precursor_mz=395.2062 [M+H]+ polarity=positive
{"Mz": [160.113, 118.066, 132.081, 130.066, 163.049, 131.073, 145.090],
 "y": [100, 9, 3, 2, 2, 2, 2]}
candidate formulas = C15H23FN10O2 (-0.1 ppm), C20H25F3N4O (+2.2 ppm), C12H24F2N10O3 (-3.0 ppm), C12H27FN10O2S (-8.6 ppm), C12H26F4N6O4 (+9.5 ppm); 78 CHNOPSFCl formulas within 10 ppm
formula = C20H25F3N4O
smiles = CC1CCc2ccccc2N1CCC(=O)N(C)Cc1cn(C)nc1C(F)(F)F
instrument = Bruker timsTOF Pro 2
collision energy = 40 eV
ccs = 188.5
